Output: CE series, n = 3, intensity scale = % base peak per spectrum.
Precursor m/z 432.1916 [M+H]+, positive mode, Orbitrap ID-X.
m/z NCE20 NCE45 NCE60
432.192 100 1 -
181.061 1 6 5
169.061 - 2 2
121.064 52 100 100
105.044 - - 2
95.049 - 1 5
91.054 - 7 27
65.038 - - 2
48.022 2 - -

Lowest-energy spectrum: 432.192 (C25H26N3O4+) on top. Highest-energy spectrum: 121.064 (C8H9O+) on top.
Question: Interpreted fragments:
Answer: 121.064 C8H9O+; 91.054 C7H7+
Question: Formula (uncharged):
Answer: C25H25N3O4
Question: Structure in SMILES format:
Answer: COc1cccc(COc2cn(C)c(C(=O)NCCc3c[nH]c4ccccc34)cc2=O)c1
